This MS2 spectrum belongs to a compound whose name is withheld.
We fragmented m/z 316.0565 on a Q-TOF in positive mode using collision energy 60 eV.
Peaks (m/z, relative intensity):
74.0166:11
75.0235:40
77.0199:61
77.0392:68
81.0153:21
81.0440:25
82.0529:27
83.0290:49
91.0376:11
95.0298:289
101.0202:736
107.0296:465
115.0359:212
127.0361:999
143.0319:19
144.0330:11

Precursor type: [M+H]+
MolecularFormula: C12H11F2N3O3S
Can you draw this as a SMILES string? Cc1cc(F)c(S(=O)(=O)Nc2nnc(C3CC3)o2)cc1F
Give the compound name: N-(5-cyclopropyl-1,3,4-oxadiazol-2-yl)-2,5-difluoro-4-methylbenzene-1-sulfonamide
